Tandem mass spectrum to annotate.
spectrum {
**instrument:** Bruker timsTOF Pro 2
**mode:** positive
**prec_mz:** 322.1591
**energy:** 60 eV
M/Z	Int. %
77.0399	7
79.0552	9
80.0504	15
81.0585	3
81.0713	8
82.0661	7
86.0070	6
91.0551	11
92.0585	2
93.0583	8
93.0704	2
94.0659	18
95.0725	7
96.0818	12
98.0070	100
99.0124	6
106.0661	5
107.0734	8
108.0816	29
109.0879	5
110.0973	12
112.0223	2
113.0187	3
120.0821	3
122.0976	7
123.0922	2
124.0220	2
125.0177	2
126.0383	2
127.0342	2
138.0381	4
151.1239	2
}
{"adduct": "[M+H]+", "formula": "C16H23N3O2S", "groups": "amide; secondary amine; piperidine; thiazole", "smiles": "C=CCOCC(=O)N(Cc1nccs1)C1CC12CCNCC2", "name": "N-{6-azaspiro[2.5]octan-1-yl}-2-(prop-2-en-1-yloxy)-N-[(1,3-thiazol-2-yl)methyl]acetamide"}
